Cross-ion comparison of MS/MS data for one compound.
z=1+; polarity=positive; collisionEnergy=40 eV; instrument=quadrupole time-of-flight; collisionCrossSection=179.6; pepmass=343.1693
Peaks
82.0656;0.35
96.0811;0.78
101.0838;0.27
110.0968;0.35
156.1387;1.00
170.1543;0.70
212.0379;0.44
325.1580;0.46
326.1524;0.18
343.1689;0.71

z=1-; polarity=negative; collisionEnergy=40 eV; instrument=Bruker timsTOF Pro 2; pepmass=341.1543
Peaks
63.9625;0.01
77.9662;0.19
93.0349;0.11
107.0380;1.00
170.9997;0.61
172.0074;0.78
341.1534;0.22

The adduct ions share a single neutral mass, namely 342.1620 from 343.1693 as [M+H]+; 342.1616 from 341.1543 as [M-H]-.
FORMULA	C16H26N2O4S
FRAGMENTS	from the [M-H]- precursor, 172.0074 C6H6NO3S-; 170.9997 C6H5NO3S-; 93.0349 C6H5O-; 77.9662 NO2S-
SMILES	CCCC1(CO)CCN(CCOc2ccc(S(N)(=O)=O)cc2)C1
